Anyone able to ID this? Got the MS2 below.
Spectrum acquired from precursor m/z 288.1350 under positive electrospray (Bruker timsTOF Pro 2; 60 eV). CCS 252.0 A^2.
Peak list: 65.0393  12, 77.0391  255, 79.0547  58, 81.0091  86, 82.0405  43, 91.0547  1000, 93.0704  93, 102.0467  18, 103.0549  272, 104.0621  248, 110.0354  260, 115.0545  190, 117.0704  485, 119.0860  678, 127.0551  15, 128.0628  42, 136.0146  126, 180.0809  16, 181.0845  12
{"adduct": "[M+H]+", "neutral_mass": "287.1270", "precursor_ion": "C15H18N3O3+", "fragments": "119.0860 C9H11+; 117.0704 C9H9+; 115.0545 C9H7+; 110.0354 C4H4N3O+; 104.0621 C8H8+; 103.0549 C8H7+; 91.0547 C7H7+; 77.0391 C6H5+", "formula": "C15H17N3O3", "rdbe": "9", "smiles": "Cc1ccccc1C(C)CC(=O)Nc1cc(C(=O)O)n[nH]1"}
